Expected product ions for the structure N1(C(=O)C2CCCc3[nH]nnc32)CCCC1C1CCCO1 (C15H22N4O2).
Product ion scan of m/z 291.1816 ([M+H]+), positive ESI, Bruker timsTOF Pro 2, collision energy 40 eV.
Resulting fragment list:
77.0388 (72) = C6H5+,
79.0547 (124) = C6H7+,
82.0655 (42) = C5H8N+,
83.0737 (69) = C5H9N+,
94.0652 (535) = C6H8N+,
95.0866 (54) = C7H11+,
96.0814 (198) = C6H10N+,
112.0762 (66) = C6H10NO+,
122.0610 (300) = C7H8NO+,
122.0716 (605) = C6H8N3+,
123.0808 (64) = C8H11O+,
124.1124 (351) = C8H14N+,
125.0943 (44),
140.1077 (277) = C8H14NO+,
142.1231 (1000) = C8H16NO+,
150.0667 (115) = C7H8N3O+
Collision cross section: 166.3
